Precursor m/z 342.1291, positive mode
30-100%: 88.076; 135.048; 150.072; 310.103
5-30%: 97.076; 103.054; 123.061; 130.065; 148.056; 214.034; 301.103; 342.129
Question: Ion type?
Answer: [M+H]+
Question: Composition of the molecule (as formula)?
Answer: C15H20FN3O3S
Question: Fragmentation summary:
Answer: 310.103 C14H17FN3O2S+; 214.034 C9H9FNO2S+; 150.072 C9H9FN+; 97.076 C5H9N2+; 88.076 C4H10NO+
Question: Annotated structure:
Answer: COCCN(CCC#N)S(=O)(=O)N1CCc2cc(F)ccc2C1
Question: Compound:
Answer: 3-{[(6-fluoro-1,2,3,4-tetrahydroisoquinolin-2-yl)sulfonyl](2-methoxyethyl)amino}propanenitrile
Question: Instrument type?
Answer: Bruker timsTOF Pro 2
Question: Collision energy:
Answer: stepped 20/40/60 eV
Question: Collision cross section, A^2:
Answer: 168.3
